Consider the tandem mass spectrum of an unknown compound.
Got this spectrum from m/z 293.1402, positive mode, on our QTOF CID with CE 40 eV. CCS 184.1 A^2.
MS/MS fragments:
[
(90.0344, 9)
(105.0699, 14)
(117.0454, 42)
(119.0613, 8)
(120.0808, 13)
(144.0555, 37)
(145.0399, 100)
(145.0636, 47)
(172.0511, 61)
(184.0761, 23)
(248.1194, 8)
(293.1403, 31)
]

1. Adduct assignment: [M+H]+
2. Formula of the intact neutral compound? C17H16N4O
3. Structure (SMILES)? Cc1ccc(C)c(NC(=O)c2cccc(-n3cncn3)c2)c1
